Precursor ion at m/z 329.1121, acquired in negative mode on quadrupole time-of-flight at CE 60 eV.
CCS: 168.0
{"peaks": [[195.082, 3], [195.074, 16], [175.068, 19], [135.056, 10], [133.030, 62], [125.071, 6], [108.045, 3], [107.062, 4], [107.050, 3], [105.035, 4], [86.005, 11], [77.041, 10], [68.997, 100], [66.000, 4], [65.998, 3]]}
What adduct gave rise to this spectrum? [M-H]-
Top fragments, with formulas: 135.056 C7H7N2O-, 133.030 C8H5O2-, 125.071 C6H9N2O-, 86.005 C3HFNO-, 68.997 CF3-
Determine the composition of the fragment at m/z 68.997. CF3-
Neutral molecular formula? C15H17F3N2O3
Key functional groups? amide; phenol; benzene ring; pyrrolidine; trifluoromethyl
Structure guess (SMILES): O=C(NCC(F)(F)F)C1CCCN1C(=O)Cc1ccccc1O
